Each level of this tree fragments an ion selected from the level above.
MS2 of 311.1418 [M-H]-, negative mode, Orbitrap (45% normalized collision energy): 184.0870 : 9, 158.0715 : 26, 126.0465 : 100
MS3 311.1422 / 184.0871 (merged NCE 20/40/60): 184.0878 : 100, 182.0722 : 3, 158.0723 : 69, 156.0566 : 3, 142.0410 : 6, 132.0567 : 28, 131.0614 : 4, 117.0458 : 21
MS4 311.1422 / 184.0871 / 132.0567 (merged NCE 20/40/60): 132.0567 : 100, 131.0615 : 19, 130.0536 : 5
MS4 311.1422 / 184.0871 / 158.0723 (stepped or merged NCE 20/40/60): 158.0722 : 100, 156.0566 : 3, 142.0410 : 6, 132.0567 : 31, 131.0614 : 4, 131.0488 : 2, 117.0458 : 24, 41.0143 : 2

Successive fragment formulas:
C16H16FN6-, minus C5H6FN3 gives C11H10N3-, minus C4H4 gives C7H6N3-
C16H16FN6-, minus C5H6FN3 gives C11H10N3-, minus C2H2 gives C9H8N3-
FORMULA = C16H17FN6
SMILES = c1(C)ncnc(N2CCN(c3nc4ccccc4[nH]3)CC2)c1F
